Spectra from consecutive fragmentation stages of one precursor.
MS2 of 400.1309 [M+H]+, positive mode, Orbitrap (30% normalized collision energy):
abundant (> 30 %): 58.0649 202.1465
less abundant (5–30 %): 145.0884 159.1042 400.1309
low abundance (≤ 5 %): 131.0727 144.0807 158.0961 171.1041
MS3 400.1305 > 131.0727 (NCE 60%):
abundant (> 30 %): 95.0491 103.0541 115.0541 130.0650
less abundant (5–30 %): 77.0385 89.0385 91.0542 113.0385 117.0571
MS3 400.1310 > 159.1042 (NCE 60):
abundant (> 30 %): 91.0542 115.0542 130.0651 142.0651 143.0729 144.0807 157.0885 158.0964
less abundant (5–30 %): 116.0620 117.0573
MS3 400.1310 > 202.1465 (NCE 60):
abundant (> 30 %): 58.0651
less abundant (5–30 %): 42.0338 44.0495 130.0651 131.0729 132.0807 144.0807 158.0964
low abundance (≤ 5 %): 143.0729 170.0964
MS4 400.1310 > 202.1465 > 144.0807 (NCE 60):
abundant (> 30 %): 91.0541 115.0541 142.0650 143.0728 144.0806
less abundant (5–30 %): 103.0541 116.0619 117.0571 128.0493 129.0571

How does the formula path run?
C18H21F3N3O2S+ -(C9H12F3N2O2S)-> C9H9N+
C18H21F3N3O2S+ -(C7H8F3N2O2S)-> C11H13N+
C18H21F3N3O2S+ -(C5H3F3NO2S)-> C13H18N2+ -(C3H8N)-> C10H10N+
FORMULA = C18H20F3N3O2S
SMILES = Cc1ccc2c(c1)C1CN(C)CCC1N2S(=O)(=O)c1c[nH]c(C(F)(F)F)c1
